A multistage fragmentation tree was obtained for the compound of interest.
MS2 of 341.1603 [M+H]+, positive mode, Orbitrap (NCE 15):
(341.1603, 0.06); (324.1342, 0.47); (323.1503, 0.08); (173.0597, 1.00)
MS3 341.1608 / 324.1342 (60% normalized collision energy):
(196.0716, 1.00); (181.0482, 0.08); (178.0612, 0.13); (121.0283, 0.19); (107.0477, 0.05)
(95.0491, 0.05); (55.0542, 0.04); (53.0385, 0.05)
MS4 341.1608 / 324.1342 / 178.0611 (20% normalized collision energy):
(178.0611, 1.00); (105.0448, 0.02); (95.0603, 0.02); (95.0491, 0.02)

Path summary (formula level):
C18H21N4O3+, minus H3N gives C18H18N3O3+, minus C10H10O gives C8H8N3O2+
What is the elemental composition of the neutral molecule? C18H20N4O3. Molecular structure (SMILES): C#CCCOc1ccc(C(=O)Nc2c(C(N)=O)n[nH]c2C(C)C)cc1.
